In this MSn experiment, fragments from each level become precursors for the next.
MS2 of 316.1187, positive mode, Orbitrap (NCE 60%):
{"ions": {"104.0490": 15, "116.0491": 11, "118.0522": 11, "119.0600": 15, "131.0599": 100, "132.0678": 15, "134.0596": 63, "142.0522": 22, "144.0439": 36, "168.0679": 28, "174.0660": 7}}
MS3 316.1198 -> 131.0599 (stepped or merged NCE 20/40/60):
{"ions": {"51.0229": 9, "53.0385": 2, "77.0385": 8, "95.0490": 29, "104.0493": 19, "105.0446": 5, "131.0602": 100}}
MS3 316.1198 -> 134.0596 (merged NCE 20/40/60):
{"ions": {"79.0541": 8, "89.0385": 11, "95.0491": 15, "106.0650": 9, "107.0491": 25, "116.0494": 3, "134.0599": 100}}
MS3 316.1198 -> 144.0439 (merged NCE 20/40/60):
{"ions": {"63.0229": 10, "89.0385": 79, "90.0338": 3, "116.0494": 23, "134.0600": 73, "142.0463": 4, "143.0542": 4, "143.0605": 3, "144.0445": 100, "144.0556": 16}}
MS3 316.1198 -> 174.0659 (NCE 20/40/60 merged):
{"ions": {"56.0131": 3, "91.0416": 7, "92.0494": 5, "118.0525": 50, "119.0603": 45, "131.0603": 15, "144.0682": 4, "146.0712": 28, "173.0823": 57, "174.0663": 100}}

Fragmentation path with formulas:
C18H14N5O+ -(C10H7N3O)-> C8H7N2+
Adduct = [M+H]+
Formula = C18H13N5O
Smiles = c1cc(-c2nc(Cn3cnc4ccccc43)no2)c2[nH]ccc2c1
